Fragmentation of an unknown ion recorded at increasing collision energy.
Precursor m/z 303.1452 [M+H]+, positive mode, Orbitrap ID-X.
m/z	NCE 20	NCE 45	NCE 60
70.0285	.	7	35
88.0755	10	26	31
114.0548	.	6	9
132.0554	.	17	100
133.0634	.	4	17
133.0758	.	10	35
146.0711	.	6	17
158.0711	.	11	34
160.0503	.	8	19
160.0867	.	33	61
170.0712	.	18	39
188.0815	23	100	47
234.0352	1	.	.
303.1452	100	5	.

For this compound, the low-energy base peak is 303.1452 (C15H19N4O3+) and the high-energy base peak is 132.0554 (C7H6N3+).
Major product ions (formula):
188.0815 C10H10N3O+, 170.0712 C10H8N3+, 160.0867 C9H10N3+, 160.0503 C8H6N3O+, 158.0711 C9H8N3+, 146.0711 C8H8N3+, 133.0758 C8H9N2+, 133.0634 C7H7N3+
Elemental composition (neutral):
C15H18N4O3
Which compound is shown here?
3-[2-(morpholine-4-carbonyl)morpholin-4-yl]pyridine-4-carbonitrile
Identify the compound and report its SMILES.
N#Cc1ccncc1N1CCOC(C(=O)N2CCOCC2)C1
